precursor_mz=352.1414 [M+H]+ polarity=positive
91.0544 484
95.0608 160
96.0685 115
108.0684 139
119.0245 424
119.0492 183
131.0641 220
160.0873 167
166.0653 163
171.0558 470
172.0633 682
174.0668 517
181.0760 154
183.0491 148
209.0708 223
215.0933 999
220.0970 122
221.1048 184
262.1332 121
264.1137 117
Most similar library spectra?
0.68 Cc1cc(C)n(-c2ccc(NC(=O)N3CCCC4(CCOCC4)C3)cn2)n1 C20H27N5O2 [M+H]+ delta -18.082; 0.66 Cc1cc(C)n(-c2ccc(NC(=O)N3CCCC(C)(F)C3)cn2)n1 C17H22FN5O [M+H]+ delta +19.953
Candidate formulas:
C18H17N5O3 (+2.8 ppm), C16H19F2N5S (+3.4 ppm), C14H21F3N3O2P (+5.1 ppm), C13H17F4N5O2 (+6.5 ppm), C11H22FN7OS2 (+8.5 ppm); 64 CHNOPSFCl formulas within 10 ppm
Formula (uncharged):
C18H17N5O3
Elemental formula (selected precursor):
C18H18N5O3+
Main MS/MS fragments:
215.0933 C11H11N4O+; 119.0245 C6H3N2O+; 91.0544 C7H7+
Structure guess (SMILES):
[N+](=O)([O-])c1cccc(C(=O)Nc2ccc(-n3nc(C)cc3C)nc2)c1C
Which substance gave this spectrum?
N-[6-(3,5-dimethyl-1H-pyrazol-1-yl)pyridin-3-yl]-2-methyl-3-nitrobenzamide
Which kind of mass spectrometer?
Bruker timsTOF Pro 2
Energy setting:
60 eV
CCS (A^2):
193.5
